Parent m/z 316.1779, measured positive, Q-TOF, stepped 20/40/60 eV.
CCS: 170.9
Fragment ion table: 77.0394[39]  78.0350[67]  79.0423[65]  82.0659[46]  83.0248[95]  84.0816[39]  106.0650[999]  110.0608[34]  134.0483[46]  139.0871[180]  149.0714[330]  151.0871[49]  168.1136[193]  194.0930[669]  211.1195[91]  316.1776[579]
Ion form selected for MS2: [M+H]+. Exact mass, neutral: 315.1695. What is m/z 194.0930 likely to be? C9H12N3O2+. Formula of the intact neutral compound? C16H21N5O2. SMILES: O=C(NC(C)c1cccnc1)N1CCCC(c2nc(C)no2)C1.
